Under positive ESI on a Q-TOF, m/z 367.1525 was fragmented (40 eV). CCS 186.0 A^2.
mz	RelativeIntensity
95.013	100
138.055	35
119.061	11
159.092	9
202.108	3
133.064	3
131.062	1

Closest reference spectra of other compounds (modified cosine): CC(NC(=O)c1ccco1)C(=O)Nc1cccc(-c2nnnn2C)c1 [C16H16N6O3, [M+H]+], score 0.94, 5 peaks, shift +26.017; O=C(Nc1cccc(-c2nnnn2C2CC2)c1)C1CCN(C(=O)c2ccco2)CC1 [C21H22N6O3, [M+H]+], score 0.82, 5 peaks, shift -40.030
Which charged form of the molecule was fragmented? [M+H]+
Q: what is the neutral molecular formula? C18H18N6O3
Looking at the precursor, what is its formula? C18H19N6O3+
Write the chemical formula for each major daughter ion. 202.108 C10H12N5+; 138.055 C7H8NO2+; 95.013 C5H3O2+
Equivalents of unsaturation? 13
Tentative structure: CC(NC(=O)c1ccco1)C(=O)Nc1cccc(-c2nnnn2C2CC2)c1
